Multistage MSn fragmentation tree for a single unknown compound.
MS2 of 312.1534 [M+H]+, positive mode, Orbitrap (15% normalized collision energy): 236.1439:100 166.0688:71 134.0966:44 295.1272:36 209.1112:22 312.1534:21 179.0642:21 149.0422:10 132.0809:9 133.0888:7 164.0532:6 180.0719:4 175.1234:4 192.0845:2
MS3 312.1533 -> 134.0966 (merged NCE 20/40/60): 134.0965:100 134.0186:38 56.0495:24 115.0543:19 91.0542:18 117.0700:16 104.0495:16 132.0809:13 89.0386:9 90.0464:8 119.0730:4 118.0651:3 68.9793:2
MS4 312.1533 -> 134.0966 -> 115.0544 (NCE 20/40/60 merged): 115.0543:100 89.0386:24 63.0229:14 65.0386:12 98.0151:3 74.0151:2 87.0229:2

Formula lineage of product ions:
C18H22N3S+ -(C9H10N2S)-> C9H12N+ -(H5N)-> C9H7+
{"formula": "C18H21N3S", "smiles": "CCC1(c2ccccc2)NC(=S)N(c2ccc(C)c(C)c2)N1"}
